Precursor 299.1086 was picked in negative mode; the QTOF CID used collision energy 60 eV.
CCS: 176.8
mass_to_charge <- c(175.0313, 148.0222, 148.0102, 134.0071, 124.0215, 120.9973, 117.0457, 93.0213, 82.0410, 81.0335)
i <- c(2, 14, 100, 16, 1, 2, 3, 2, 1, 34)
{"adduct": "[M-H]-", "candidate_formulas": "C14H16N6S (+0.5 ppm), C13H18ClFN4O (+1.9 ppm), C21H16O2 (+2.8 ppm), C13H20N2O4S (+5.0 ppm); 41 CHNOPSFCl formulas within 10 ppm", "formula": "C14H16N6S", "fragments": "148.0222 C8H6NS-, 148.0102 C7H4N2S-, 134.0071 C7H4NS-, 81.0335 C3H3N3-", "smiles": "c1ccc2sc(N3CCN(Cc4nc[nH]n4)CC3)nc2c1", "name": "2-{4-[(1H-1,2,4-triazol-3-yl)methyl]piperazin-1-yl}-1,3-benzothiazole"}
